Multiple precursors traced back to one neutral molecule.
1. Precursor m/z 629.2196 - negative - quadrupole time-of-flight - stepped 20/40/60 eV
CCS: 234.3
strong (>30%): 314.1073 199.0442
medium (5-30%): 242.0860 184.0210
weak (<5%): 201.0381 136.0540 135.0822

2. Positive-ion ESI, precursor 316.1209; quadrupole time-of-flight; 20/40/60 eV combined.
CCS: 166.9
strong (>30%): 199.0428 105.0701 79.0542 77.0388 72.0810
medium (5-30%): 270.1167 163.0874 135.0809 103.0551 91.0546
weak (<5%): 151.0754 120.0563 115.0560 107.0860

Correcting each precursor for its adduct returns 315.1134 from 629.2196 as [2M-H]-, 315.1136 from 316.1209 as [M+H]+.
Q: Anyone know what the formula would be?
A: C14H21NO5S
Q: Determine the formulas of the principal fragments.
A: from the [2M-H]- precursor, 314.1073 C14H20NO5S-; 242.0860 C11H16NO3S-; 199.0442 C9H11O3S-
Q: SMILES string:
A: CCN(C(C)C(=O)O)S(=O)(=O)c1cc(C)c(OC)c(C)c1
